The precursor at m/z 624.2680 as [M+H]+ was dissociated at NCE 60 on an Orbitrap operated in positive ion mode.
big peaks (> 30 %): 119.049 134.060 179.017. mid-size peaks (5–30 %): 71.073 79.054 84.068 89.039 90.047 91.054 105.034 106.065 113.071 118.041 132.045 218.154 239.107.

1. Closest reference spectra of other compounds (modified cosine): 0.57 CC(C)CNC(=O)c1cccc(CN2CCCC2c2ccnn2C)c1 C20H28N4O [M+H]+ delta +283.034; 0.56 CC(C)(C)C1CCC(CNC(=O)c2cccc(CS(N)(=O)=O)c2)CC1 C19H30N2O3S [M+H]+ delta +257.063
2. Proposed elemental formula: C32H41N5O4S2
3. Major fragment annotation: 179.017 C9H7O2S+; 134.060 C8H8NO+; 119.049 C8H7O+
4. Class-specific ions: 105.034 = benzoyl, 91.054 = benzyl/tropylium
5. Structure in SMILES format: COc1cc(C)c(Sc2cnc(NC(=O)c3ccc(CNC(C)C(C)(C)C)cc3)s2)cc1C(=O)N1CCN(C(C)=O)CC1
